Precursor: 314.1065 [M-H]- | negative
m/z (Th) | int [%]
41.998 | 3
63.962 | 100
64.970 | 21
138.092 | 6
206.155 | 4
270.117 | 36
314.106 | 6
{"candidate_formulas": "C17H18ClN3O (-0.2 ppm), C16H18N3O2P (+0.4 ppm), C14H21NO5S (-0.8 ppm), C9H20Cl2FN7 (-1.1 ppm), C15H22FNOS2 (+3.5 ppm); 18 CHNOPSFCl formulas within 5 ppm", "formula": "C14H21NO5S", "rdbe": "5", "smiles": "O=C(NCC1CCS(=O)(=O)C1)C1(C(=O)O)CC2(CCC2)C1", "instrument": "Orbitrap ID-X, MSn scans merged into one pseudo-MS2", "collision_energy": "merged NCE 15/20/30/40/60"}
